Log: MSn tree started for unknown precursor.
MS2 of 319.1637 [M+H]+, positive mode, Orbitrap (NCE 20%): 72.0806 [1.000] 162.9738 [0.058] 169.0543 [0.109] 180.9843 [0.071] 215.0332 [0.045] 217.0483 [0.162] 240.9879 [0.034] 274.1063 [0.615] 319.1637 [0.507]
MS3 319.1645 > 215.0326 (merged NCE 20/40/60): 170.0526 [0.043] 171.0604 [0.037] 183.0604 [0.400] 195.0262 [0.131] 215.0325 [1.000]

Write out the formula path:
C18H24FN2S+ -(C5H16N2)-> C13H8FS+
- Molecular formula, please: C18H23FN2S
- Elucidated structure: CN(C)CCN(C)Cc1ccccc1Sc1ccccc1F
- Which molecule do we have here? N~1~-{2-[(2-fluorophenyl)sulfanyl]benzyl}-N~1~,N~2~,N~2~-trimethyl-1,2-ethanediamine
